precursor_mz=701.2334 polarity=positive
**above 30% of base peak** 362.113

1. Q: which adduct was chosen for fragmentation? [2M+Na]+
2. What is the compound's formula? C18H17N3O4
3. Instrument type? Bruker timsTOF Pro 2
4. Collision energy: 20/40/60 eV combined
5. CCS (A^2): 261.9
